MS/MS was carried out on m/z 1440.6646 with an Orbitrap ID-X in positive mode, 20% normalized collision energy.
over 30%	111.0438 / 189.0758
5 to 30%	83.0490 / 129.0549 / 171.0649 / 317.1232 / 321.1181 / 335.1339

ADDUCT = [M+NH4]+
FORMULA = C66H102O33
CLASS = Terpene glycosides
SMILES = CC(=O)OC1C(C)OC(OC(=O)C23CCC(C)(C)CC2C2=CCC4C5(C)CCC(OC6OC(C(=O)O)C(O)C(O)C6OC6OC(CO)C(O)C(O)C6O)C(C)(C=O)C5CCC4(C)C2(C)CC3O)C(OC2OC(C)C(OC3OCC(O)C(O)C3O)C(O)C2O)C1OC1OC(CO)C(O)C1O
